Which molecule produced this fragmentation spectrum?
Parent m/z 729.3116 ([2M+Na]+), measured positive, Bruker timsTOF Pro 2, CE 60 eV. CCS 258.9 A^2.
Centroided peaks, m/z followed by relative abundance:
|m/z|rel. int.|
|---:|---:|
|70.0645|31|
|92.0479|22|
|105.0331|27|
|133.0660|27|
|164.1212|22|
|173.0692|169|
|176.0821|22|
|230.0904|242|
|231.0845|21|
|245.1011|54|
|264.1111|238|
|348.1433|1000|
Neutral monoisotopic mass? 353.1600. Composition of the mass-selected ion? C34H38N14NaO4+. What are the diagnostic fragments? 70.0645 = pyrrolinium (proline/pyrrolidine immonium). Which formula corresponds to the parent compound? C17H19N7O2. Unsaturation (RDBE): 12. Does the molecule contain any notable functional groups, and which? amide, benzene ring, pyrrolidine. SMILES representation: Cc1noc(C2CCCN2C(=O)C(C)n2nnc(-c3ccccc3)n2)n1.
